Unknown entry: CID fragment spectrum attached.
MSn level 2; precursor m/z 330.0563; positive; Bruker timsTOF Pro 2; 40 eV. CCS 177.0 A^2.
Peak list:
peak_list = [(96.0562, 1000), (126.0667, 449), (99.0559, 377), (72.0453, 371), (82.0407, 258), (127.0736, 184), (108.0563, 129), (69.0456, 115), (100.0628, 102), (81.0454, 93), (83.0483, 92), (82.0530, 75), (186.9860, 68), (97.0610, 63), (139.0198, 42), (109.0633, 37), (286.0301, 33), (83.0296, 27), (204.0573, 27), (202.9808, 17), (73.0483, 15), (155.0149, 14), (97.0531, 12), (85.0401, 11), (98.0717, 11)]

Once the [M+H]+ adduct is accounted for, M = 330.0563 - 1.0073 = 329.0490 Da.
Elemental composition C12H12FN3O5S (+2.6 ppm, RDBE 8), picked from 87 formulas within 10 ppm.
Given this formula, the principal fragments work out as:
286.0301 C10H9FN3O4S+, loss of C2H4O
186.9860 C7H4FO3S+, loss of C5H9N3O2
139.0198 C7H4FO2+, loss of C5H9N3O3S
126.0667 C5H8N3O+, loss of C7H5FO4S
82.0530 C4H6N2+, loss of C8H7FNO5S
69.0456 C3H5N2+, loss of C9H8FNO5S
Fragment-to-structure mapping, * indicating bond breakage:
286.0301 *n1cc(NS(=O)(=O)c2ccc(C(=O)O)cc2F)cn1
186.9860 *C(=O)c1ccc(S(*)(=O)=O)c(F)c1
139.0198 *c1ccc(C(=O)O)cc1F
126.0667 *Nc1cnn(CCO)c1
Final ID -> O=C(O)c1ccc(S(=O)(=O)Nc2cnn(CCO)c2)c(F)c1 | C12H12FN3O5S
